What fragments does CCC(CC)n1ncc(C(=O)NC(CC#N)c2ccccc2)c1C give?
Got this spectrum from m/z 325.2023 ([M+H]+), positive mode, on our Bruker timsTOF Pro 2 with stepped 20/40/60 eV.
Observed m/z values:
intense (over 30%): 109.040 [C5H5N2O+],130.066 [C9H8N+],255.124 [C14H15N4O+],325.203 [C19H25N4O+]
moderate (5 to 30%): 103.055 [C8H7+],106.066 [C7H8N+],126.067 [C5H8N3O+],214.098 [C12H12N3O+]
